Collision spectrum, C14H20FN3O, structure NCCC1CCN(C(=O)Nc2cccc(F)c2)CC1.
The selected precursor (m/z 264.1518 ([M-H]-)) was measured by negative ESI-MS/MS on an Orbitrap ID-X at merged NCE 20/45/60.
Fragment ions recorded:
| peak_mz | I(rel) % | annotation |
| :-: | :-: | :-: |
| 41.998 | 16 | CNO- |
| 110.040 | 32 | C6H5FN- |
| 116.013 | 5 | C7H2NO- |
| 136.020 | 26 |  |
| 264.152 | 100 |  |
